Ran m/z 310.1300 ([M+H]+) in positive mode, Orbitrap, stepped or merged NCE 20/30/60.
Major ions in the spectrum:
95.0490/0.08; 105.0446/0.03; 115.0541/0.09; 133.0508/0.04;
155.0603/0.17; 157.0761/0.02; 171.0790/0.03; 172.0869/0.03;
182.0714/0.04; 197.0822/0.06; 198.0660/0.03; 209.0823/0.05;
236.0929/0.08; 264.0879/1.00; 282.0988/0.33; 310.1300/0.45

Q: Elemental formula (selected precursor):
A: C16H16N5O2+
Q: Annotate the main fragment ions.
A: 282.0988 C14H12N5O2+, 264.0879 C14H10N5O+, 236.0929 C13H10N5+, 155.0603 C10H7N2+, 105.0446 C6H5N2+
Q: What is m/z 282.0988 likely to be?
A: C14H12N5O2+
Q: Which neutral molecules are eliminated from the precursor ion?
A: C2H4 (ethylene) to 282.0988, C2H6O (ethanol) to 264.0879, C3H6O2 (C3H6O2 (methyl acetate or propionic acid)) to 236.0929
Q: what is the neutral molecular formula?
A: C16H15N5O2
Q: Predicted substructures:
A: ester, aniline nitrogen, benzene ring, pyrazole
Q: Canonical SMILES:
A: CCOC(=O)c1cnn(-c2ccc(-c3ccccc3)nn2)c1N
Q: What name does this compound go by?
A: ethyl 5-amino-1-(6-phenyl-3-pyridazinyl)-1H-pyrazole-4-carboxylate
